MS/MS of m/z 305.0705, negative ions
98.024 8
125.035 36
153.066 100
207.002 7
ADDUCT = [M-H]-
NEUTRAL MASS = 306.0771
CANDIDATE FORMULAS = C12H16ClFN2O4 (-1.6 ppm), C15H15ClN2O3 (+2.1 ppm), C13H19FO3S2 (+5.9 ppm), C14H12F2N4S (+8.8 ppm), C16H18O2S2 (+9.7 ppm); 68 CHNOPSFCl formulas within 10 ppm
FORMULA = C15H15ClN2O3
FRAGMENTS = 153.066 C7H9N2O2-, 125.035 C5H5N2O2-, 98.024 C4H4NO2-
RDBE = 9
SMILES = O=C1CC(N(C(=O)Cc2ccccc2Cl)C2CC2)C(=O)N1
INSTRUMENT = Bruker timsTOF Pro 2
COLLISION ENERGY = 40 eV
CCS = 171.4
